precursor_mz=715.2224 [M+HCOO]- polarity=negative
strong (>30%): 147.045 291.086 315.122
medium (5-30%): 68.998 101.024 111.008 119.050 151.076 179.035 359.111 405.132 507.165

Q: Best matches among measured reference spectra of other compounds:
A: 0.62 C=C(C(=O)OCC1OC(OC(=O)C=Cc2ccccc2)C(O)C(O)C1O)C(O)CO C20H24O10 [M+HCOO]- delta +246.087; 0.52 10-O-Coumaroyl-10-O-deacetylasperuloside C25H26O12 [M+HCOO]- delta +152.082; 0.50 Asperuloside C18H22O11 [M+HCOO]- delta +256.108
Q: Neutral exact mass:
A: 670.2262
Q: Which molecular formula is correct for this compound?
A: C34H38O14
Q: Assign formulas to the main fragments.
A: 507.165 C28H27O9-, 405.132 C24H21O6-, 359.111 C19H19O7-, 315.122 C18H19O5-, 291.086 C15H15O6-, 147.045 C9H7O2-, 119.050 C8H7O-, 111.008 C5H3O3-
Q: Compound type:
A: Lipids and lipid-like molecules > Prenol lipids > Terpene glycosides
Q: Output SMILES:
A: COC(=O)C1=COC(OC2OC(CO)C(O)C(O)C2O)C(=CCOC(=O)C=Cc2ccccc2)C1CC(=O)OCCc1ccc(O)cc1
Q: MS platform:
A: Orbitrap ID-X
Q: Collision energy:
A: NCE 15/20/60 merged
